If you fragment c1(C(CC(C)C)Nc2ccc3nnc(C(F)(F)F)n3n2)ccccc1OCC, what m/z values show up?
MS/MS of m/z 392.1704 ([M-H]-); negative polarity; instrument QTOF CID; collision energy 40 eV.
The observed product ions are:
93.034/0.024,159.018/0.085,160.013/0.062,169.040/0.025,175.024/0.161,187.024/1.000,202.035/0.766,254.066/0.025,270.098/0.066,306.062/0.993
